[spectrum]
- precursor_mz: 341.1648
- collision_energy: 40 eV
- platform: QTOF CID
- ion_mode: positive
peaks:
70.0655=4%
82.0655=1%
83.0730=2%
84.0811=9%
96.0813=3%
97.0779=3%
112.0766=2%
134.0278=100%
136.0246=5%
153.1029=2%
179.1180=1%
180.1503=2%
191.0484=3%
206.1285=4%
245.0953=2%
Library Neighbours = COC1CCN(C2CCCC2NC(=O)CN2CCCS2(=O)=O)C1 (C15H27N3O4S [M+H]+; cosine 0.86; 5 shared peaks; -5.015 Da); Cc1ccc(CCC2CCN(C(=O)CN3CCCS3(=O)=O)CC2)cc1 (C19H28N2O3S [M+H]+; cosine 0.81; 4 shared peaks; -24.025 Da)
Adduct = [M+H]+
Formula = C15H24N4O3S
Precursor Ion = C15H25N4O3S+
Fragments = 134.0278 C4H8NO2S+; 84.0811 C5H10N+; 70.0655 C4H8N+
Smiles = Cc1cc(C)n(C2CCCN(C(=O)CN3CCCS3(=O)=O)C2)n1
